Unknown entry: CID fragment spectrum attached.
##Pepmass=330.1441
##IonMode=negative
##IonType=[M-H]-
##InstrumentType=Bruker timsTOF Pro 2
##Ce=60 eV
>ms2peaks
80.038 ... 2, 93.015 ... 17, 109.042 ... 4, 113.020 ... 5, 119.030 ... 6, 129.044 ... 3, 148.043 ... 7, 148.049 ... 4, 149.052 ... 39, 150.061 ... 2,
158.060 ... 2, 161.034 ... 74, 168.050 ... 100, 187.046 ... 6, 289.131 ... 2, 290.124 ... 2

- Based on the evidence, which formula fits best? C15H20F3N3O2
- Structure, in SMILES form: O=C(C1CCc2[nH]nc(C(F)(F)F)c2C1)N1CCCC(O)CC1
